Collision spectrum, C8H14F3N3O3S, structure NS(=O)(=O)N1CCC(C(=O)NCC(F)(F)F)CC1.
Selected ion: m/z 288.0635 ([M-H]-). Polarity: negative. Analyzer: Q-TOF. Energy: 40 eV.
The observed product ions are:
mz = [68.9961, 77.9660, 121.0774, 149.0723, 169.0783, 189.0844, 209.0909];
rel = [0.258, 0.556, 0.359, 0.287, 0.139, 0.461, 1.000];
Ion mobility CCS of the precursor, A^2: 154.5
